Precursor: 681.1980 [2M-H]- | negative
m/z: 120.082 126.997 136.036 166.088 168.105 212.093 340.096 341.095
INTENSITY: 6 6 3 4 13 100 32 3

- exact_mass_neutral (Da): 341.1030
- What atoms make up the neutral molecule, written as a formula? C16H20ClNO5
- Connectivity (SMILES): c1cccc(Cl)c1OCCC(=O)N(CC(=O)O)C1CCOCC1
- Instrument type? Bruker timsTOF Pro 2
- Collision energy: stepped 20/40/60 eV
- CCS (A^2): 256.2
